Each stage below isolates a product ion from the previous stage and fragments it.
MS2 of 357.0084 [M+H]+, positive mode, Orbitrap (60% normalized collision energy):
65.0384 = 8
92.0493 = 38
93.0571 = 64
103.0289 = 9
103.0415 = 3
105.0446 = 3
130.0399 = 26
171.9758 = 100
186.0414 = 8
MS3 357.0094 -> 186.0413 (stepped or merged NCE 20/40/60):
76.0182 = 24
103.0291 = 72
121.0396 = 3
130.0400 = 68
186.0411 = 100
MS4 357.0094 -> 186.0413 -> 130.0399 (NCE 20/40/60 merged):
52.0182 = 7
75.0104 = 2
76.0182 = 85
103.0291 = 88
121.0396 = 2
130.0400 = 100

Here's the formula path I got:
C14H10BrN6O+ -(C6H6BrN)-> C8H4N5O+ -(CN2O)-> C7H4N3+
So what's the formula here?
C14H9BrN6O
Chemical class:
N-phenylureas
Structure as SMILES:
N#Cc1ccc(NC(=O)Nc2ccccc2Br)c2n[nH]nc12
